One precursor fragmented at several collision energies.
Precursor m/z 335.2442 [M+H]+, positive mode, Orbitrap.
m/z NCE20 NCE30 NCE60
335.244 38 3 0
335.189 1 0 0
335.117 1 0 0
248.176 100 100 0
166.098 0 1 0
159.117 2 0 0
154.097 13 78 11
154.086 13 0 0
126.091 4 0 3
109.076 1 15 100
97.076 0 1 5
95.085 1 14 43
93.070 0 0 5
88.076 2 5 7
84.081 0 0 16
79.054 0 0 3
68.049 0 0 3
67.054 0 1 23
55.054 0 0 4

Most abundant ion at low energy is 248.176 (C14H22N3O+); at high energy it is 109.076 (C6H9N2+).
{"fragments": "248.176 C14H22N3O+, 154.097 C7H12N3O+, 154.086 C8H12NO2+, 109.076 C6H9N2+, 95.085 C7H11+, 84.081 C5H10N+, 67.054 C5H7+", "formula": "C18H30N4O2", "smiles": "Cc1cc(C)n(CC(=O)NCC2(N3CCOCC3)CCCCC2)n1"}
